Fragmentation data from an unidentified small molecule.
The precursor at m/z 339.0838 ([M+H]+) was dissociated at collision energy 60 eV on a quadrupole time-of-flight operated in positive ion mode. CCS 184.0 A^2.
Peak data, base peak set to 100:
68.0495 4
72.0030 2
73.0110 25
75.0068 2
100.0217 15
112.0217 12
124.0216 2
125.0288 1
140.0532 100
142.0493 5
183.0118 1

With [M+H]+ as the ion type, we get M = 339.0838 - 1.0073 = 338.0765.
Tolerance 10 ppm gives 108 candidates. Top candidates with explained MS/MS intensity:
C13H12F2N6OS +1.1 ppm, 99%
C12H19FN2O4S2 -1.5 ppm, 100%
C15H18N2O3S2 +1.9 ppm, 100%
C10H13F3N6O2S -2.2 ppm, 100%
Candidate C15H18N2O3S2 preferred (+1.9 ppm, RDBE 8); candidates such as C12H19FN2O4S2 achieve the same coverage only with more heteroatom kinds.
The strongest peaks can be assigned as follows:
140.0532 C7H10NS+, loss of C8H9NO3S
100.0217 C4H6NS+, loss of C11H13NO3S
68.0495 C4H6N+, loss of C11H13NO3S2
Conclusion: 3-methanesulfonyl-N-[2-(4-methyl-1,3-thiazol-2-yl)propan-2-yl]benzamide, C15H18N2O3S2, Cc1csc(C(C)(C)NC(=O)c2cccc(S(C)(=O)=O)c2)n1.
